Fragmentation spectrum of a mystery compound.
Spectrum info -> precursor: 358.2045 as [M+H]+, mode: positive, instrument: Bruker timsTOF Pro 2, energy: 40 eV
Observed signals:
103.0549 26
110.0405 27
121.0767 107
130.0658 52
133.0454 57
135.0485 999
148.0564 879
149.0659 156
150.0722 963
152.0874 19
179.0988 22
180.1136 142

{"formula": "C19H24FN5O", "smiles": "CN1C(=O)CC(CNC(c2cncc(F)c2)C2CC2)C1c1cnn(C)c1"}
